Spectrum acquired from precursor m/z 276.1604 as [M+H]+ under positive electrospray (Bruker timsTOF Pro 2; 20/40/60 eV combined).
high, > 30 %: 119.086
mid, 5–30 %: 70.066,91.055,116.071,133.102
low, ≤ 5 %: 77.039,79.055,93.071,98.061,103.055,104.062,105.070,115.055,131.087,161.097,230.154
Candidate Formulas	C16H21NO3 (+3.6 ppm), C14H18FN5 (-5.5 ppm), C10H22N5O2P (+7.3 ppm), C13H25NO3S (-8.7 ppm), C9H18FN7O2 (+9.2 ppm); 11 CHNOPSFCl formulas within 10 ppm
Formula	C16H21NO3
Precursor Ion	C16H22NO3+
Smiles	Cc1ccc(CCC(=O)NC2(C(=O)O)CCC2)c(C)c1
Name	1-[3-(2,4-dimethylphenyl)propanamido]cyclobutane-1-carboxylic acid
